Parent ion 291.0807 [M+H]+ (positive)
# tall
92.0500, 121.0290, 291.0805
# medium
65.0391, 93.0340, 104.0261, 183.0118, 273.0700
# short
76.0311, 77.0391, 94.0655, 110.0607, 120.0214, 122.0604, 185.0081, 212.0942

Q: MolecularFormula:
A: C14H14N2O3S
Q: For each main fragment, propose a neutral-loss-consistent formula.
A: 273.0700 C14H13N2O2S+; 183.0118 C8H7O3S+; 92.0500 C6H6N+
Q: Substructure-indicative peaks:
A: 77.0391 = phenyl
Q: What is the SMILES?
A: Cc1cccc(NC(=O)c2ccc(S(C)(=O)=O)cc2)n1
Q: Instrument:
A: Bruker timsTOF Pro 2
Q: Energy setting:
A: stepped 20/40/60 eV
Q: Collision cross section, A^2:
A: 171.5
